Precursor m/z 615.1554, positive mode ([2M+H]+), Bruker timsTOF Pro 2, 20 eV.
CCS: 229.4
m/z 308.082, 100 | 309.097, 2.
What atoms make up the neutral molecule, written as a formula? C12H13N5O3S.
